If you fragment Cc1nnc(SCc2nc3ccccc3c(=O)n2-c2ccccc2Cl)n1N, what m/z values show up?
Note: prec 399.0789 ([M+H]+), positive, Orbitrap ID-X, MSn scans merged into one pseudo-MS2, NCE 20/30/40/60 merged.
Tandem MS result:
99.066 (100) [C3H7N4+], 265.043 (75) [C15H9N2OS+], 301.020 (46) [C15H10ClN2OS+], 233.071 (25) [C15H9N2O+], 399.079 (25) [C18H16ClN6OS+], 162.001 (22), 266.051 (12), 129.045 (8) [C8H5N2+], 42.034 (7), 111.066 (7), 237.048 (6) [C14H9N2S+], 205.076 (6) [C14H9N2+]
